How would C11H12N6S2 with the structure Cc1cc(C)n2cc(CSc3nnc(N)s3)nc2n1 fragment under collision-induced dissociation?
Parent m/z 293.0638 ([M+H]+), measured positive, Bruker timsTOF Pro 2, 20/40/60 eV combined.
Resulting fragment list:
[293.0646,0.26] <C11H13N6S2+>
[192.0599,0.49] <C9H10N3S+>
[160.0879,1.00] <C9H10N3+>
[148.0879,0.09] <C8H10N3+>
[134.0721,0.24] <C7H8N3+>
[120.0579,0.03]
[107.0614,0.12]
Collision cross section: 165.2
